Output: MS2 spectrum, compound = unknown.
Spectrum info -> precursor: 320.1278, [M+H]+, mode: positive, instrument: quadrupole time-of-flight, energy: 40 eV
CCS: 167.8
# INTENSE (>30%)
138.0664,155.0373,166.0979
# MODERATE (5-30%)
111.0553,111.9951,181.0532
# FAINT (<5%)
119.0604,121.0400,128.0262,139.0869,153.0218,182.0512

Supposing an [M+H]+ ion, M works out to 320.1278 - 1.0073 = 319.1205 Da.
formula_candidates=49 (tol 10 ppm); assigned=C15H18ClN5O; error=+1.7 ppm; rdbe=9
Taking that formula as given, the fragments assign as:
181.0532 C9H10ClN2+, loss of C6H9N3O
166.0979 C8H12N3O+, loss of C7H7ClN2
155.0373 C7H8ClN2+, loss of C8H11N3O
138.0664 C6H8N3O+, loss of C9H11ClN2
119.0604 C7H7N2+, loss of C8H12ClN3O
111.9951 C5H3ClN+, loss of C10H16N4O
111.0553 C5H7N2O+, loss of C10H12ClN3
For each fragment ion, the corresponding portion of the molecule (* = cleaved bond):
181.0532 *CCN(CC*)c1ccc(Cl)cn1
138.0664 *N(*)c1nccn(CC)c1=O
111.9951 *c1ccc(Cl)cn1
111.0553 *Cn1ccnc(*)c1=O
The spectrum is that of 3-[4-(5-chloropyridin-2-yl)piperazin-1-yl]-1-ethyl-1,2-dihydropyrazin-2-one, C15H18ClN5O, SMILES CCn1ccnc(N2CCN(c3ccc(Cl)cn3)CC2)c1=O.
